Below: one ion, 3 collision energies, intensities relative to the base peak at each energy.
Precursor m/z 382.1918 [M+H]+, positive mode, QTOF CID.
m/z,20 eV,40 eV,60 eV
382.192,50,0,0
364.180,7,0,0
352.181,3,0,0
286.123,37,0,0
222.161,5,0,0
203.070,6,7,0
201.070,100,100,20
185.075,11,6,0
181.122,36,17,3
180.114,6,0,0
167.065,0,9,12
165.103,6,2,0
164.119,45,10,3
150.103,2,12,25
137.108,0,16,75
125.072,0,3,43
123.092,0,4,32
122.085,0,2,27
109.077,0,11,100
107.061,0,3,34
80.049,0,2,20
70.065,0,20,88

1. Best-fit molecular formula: C17H27N5O3S
2. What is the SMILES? CCc1nn(C)c(CC)c1S(=O)(=O)NC1CCOC1c1cnn(CC)c1
